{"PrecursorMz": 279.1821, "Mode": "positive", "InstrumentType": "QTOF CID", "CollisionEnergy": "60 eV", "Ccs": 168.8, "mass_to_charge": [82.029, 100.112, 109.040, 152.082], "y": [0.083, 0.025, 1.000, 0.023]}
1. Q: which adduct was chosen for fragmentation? [M+H]+
2. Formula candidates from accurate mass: C14H22N4O2 (+2.0 ppm), C12H27N2O3P (-4.0 ppm), C9H23ClN8 (+5.0 ppm); 7 CHNOPSFCl formulas within 10 ppm
3. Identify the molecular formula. C14H22N4O2
4. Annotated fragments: 109.040 C5H5N2O+; 82.029 C4H4NO+
5. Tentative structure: Cc1[nH]ncc1C(=O)N1CCN(CC(C)C)C(=O)C1C
